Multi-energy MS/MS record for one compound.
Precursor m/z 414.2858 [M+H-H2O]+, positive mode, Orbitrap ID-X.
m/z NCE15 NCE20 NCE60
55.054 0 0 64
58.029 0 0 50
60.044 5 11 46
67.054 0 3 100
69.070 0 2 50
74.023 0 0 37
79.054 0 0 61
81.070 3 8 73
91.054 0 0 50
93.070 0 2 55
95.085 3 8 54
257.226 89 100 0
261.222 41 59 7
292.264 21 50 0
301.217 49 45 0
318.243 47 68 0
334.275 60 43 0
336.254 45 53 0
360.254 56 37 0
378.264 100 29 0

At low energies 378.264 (C22H36NO4+) dominates the spectrum; 67.054 (C5H7+) does so at high energies.
- Assign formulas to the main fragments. 378.264 C22H36NO4+, 360.254 C22H34NO3+, 336.254 C20H34NO3+, 334.275 C21H36NO2+, 261.222 C18H29O+, 95.085 C7H11+, 93.070 C7H9+, 91.054 C7H7+
- Anyone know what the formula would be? C22H41NO7
- Chemical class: Sphingolipids / Ceramides
- Biosynthetic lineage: Fatty acids / Sphingolipids / Sphingoid bases
- Proposed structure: CCCCCCC(O)CCCCCCC=CC(O)C(O)C(O)C(NC(C)=O)C(=O)O
- Name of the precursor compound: Sphingofungin D
